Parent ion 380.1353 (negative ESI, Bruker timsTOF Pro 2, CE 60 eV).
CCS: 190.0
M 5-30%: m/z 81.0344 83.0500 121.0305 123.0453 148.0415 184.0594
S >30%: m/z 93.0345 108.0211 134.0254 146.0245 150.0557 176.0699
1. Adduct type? [M+HCOO]-
2. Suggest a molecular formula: C17H21NO6
3. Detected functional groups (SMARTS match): amide; alcohol; methoxy; benzene ring
4. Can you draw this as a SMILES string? C1(O)CC(C(=O)NC2CCOc3cc(OC)ccc32)=CC(O)C1O
